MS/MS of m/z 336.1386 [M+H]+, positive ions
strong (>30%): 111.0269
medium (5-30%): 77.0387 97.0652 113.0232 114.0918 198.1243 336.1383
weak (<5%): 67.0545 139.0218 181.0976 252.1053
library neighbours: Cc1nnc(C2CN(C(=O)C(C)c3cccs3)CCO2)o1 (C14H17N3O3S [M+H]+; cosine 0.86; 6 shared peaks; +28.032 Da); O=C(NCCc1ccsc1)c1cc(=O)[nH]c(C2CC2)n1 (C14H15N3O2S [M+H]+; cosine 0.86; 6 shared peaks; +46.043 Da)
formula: C16H21N3O3S
precursor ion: C16H22N3O3S+
name: N-[(3-methyl-1,2,4-oxadiazol-5-yl)(oxan-4-yl)methyl]-2-(thiophen-3-yl)propanamide
smiles: Cc1noc(C(NC(=O)C(C)c2ccsc2)C2CCOCC2)n1
instrument: Bruker timsTOF Pro 2
collision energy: 20/40/60 eV combined
ccs: 176.2
